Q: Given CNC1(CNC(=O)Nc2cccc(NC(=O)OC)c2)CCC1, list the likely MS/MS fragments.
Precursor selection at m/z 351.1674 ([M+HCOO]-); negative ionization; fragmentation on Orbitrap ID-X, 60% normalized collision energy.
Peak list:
165.066 ... 7 C8H9N2O2-,
133.040 ... 100 C7H5N2O-,
106.053 ... 6 C6H6N2-,
44.998 ... 42 CHO2-,
41.998 ... 11 CNO-
